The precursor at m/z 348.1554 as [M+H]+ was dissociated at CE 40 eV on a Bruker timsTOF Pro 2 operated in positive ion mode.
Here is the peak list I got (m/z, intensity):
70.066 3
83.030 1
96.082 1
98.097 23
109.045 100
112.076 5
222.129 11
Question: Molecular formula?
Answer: C18H22FN3OS
Question: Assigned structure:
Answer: Fc1ccccc1COC1CCN(Cc2nnc(C3CC3)s2)CC1
